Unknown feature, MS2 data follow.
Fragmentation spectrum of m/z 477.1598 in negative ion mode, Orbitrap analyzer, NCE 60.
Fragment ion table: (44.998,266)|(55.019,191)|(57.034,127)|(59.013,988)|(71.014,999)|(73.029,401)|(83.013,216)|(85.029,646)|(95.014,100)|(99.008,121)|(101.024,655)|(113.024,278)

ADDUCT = [M+HCOO]-
NEUTRAL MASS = 432.1632
PRECURSOR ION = C20H29O13-
FRAGMENTS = 113.024 C5H5O3-; 101.024 C4H5O3-; 85.029 C4H5O2-; 83.013 C4H3O2-; 73.029 C3H5O2-; 71.014 C3H3O2-; 59.013 C2H3O2-; 44.998 CHO2-
FORMULA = C19H28O11
RDBE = 6
CLASS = Organooxygen compounds / Carbohydrates and carbohydrate conjugates
GROUPS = alcohol, glycoside, benzene ring
NAME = Benzyl gentiobioside
SMILES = C1(O)C(O)C(COC2OC(CO)C(O)C(O)C2O)OC(OCc2ccccc2)C1O
